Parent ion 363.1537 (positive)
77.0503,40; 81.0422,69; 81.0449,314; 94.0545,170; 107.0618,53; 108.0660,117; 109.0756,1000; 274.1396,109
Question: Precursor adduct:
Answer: [M+Na]+
Question: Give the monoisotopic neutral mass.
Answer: 340.1648
Question: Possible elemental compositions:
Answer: C17H28N2OS2 (+0.5 ppm), C17H20N6O2 (-0.9 ppm), C15H27F2O4P (+8.8 ppm); 45 CHNOPSFCl formulas within 10 ppm
Question: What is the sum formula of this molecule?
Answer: C17H20N6O2
Question: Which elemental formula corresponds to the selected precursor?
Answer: C17H20N6NaO2+
Question: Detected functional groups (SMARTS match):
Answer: ester, pyrazole, pyrimidine
Question: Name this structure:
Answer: 3-(1H-pyrazol-1-yl)propyl 1-(4,6-dimethylpyrimidin-2-yl)-3-methyl-1H-pyrazole-4-carboxylate
Question: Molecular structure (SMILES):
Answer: Cc1cc(C)nc(-n2cc(C(=O)OCCCn3cccn3)c(C)n2)n1
Question: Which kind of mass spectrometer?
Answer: Bruker timsTOF Pro 2
Question: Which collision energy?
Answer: 60 eV
Question: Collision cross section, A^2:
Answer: 191.7
